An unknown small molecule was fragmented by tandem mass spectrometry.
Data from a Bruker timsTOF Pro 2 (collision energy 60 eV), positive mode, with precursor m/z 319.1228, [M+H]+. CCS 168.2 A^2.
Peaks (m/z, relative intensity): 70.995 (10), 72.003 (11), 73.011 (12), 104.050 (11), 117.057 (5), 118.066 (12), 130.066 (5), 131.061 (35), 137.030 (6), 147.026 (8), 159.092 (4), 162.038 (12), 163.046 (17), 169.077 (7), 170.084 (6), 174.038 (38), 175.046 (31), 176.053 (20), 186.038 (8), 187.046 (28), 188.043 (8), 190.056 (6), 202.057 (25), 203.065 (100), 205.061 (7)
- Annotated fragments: 203.065 C11H11N2S+, 174.038 C10H8NS+, 131.061 C8H7N2+
- If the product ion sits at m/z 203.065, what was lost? C4H8N2O2
- Identify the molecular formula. C15H18N4O2S
- Hydrogen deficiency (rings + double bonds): 9
- Deduced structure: CCNC(=O)NC(=O)CNc1cccc(-c2nc(C)cs2)c1
- Molecule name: 3-ethyl-1-(2-{[3-(4-methyl-1,3-thiazol-2-yl)phenyl]amino}acetyl)urea
